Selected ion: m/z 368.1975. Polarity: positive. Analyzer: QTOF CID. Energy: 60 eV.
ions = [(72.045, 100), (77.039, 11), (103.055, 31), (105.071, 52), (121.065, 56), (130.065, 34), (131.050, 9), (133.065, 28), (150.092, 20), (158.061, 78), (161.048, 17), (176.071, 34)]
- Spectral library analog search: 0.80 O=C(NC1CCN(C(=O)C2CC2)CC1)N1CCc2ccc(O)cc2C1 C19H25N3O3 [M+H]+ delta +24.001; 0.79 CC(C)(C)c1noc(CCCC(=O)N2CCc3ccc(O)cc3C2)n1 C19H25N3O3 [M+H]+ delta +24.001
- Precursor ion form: [M+H]+
- Composition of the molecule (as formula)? C21H25N3O3
- Suggested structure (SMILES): CN(C)C(=O)CC(NC(=O)N1CCc2ccc(O)cc2C1)c1ccccc1
